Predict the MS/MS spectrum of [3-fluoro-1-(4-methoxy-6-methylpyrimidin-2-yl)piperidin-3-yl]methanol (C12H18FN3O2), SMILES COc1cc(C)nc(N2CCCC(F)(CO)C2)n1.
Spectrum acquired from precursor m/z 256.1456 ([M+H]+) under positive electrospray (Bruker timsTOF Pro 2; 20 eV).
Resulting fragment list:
178.098 / 3; 206.129 / 62; 218.130 / 9; 236.141 / 31; 256.146 / 100
